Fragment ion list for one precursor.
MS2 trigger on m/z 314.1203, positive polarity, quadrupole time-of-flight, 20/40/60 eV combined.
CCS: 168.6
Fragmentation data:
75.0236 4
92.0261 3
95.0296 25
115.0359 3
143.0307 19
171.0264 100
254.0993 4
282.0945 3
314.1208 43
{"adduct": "[M+H]+", "formula": "C15H17F2NO4", "smiles": "COC(=O)C1CCN(C(=O)c2cccc(OC(F)F)c2)CC1"}
